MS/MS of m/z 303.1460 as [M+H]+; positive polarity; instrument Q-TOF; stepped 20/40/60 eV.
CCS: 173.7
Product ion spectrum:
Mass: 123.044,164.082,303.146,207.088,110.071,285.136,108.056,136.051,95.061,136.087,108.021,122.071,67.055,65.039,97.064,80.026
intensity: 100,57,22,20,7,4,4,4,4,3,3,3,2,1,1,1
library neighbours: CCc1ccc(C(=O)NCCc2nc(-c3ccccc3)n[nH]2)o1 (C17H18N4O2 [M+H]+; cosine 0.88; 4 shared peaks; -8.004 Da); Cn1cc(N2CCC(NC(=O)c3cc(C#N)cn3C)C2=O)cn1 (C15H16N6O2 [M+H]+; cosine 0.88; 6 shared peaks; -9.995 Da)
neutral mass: 302.1379
formula: C15H18N4O3
fragments: 285.136 C15H17N4O2+; 207.088 C9H11N4O2+; 164.082 C8H10N3O+; 136.051 C6H6N3O+; 123.044 C7H7O2+; 110.071 C5H8N3+; 108.056 C5H6N3+; 95.061 C5H7N2+
groups: amide, lactam, furan, pyrazole
smiles: CCc1ccc(C(=O)NC2CCN(c3cnn(C)c3)C2=O)o1
